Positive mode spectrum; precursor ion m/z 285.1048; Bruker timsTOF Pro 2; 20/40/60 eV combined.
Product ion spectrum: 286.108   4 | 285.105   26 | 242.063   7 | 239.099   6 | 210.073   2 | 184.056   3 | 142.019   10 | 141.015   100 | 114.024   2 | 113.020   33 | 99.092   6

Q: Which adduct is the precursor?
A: [M+H]+
Q: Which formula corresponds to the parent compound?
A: C13H14F2N2O3
Q: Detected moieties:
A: carboxylic acid; amide; tertiary amine; benzene ring; piperazine; aryl fluoride
Q: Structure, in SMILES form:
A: O=C(O)CN1CCN(C(=O)c2ccc(F)cc2F)CC1
